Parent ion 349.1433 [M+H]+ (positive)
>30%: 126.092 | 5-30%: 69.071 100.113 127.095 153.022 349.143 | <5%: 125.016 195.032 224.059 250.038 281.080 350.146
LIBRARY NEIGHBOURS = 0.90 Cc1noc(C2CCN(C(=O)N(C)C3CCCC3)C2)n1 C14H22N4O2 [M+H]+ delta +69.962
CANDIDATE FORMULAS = C17H21ClN4O2 (+2.1 ppm), C15H25O7P (+6.4 ppm), C10H17F5N6O2 (+7.8 ppm); 83 CHNOPSFCl formulas within 10 ppm
FORMULA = C17H21ClN4O2
DIAGNOSTIC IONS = 125.016 = chlorobenzyl
SMILES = CN(C(=O)NCCc1nc(-c2cccc(Cl)c2)no1)C1CCCC1
INSTRUMENT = Bruker timsTOF Pro 2
COLLISION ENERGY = stepped 20/40/60 eV
CCS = 184.3
